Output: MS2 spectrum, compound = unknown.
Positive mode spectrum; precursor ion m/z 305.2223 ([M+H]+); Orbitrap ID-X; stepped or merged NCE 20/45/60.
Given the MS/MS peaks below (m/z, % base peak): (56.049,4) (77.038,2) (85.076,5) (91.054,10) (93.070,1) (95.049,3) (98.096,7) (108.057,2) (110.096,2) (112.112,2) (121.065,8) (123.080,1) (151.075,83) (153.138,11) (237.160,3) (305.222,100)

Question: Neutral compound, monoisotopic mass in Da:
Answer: 304.2151
Question: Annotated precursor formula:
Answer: C18H29N2O2+
Question: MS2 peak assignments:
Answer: 153.138 C9H17N2+; 151.075 C9H11O2+; 91.054 C7H7+
Question: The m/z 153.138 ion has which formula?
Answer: C9H17N2+
Question: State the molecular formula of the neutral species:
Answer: C18H28N2O2
Question: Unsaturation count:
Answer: 6
Question: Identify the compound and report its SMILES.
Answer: COc1cc(CN2CCN(C3CCCC3)CC2)cc(OC)c1
